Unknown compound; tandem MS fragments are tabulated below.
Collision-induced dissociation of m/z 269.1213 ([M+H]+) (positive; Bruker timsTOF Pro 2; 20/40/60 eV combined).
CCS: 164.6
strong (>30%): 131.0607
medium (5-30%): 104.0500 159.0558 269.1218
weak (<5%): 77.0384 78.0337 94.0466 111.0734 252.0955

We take [M+H]+, so the intact neutral weighs 269.1213 - 1.0073 = 268.1140 Da.
18 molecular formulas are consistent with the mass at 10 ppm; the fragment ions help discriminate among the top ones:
C14H18ClFN2 -0.9 ppm, 87%
C12H14F2N4O +1.7 ppm, 100%
C15H13FN4 +6.0 ppm, 87%
C12H17FN4S -6.6 ppm, 85%
C7H17FN6O2S +8.4 ppm, 82%
The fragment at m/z 159.0558 argues against C15H13FN4, since only C12H14F2N4O gives a fit, namely C9H7N2O+.
Taking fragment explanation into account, C12H14F2N4O ranks highest (+1.7 ppm; RDBE 7).
The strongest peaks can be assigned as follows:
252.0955 C12H12F2N3O+, loss of ammonia (H3N)
159.0558 C9H7N2O+, loss of C3H8F2N2
131.0607 C8H7N2+, loss of C4H8F2N2O
Annotated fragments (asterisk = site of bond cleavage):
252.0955 *CC(F)(F)CNC(=O)Cc1c[nH]c2ncccc12
159.0558 *C(=O)Cc1c[nH]c2ncccc12
131.0607 *Cc1c[nH]c2ncccc12
Note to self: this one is NCC(F)(F)CNC(=O)Cc1c[nH]c2ncccc12, C12H14F2N4O.
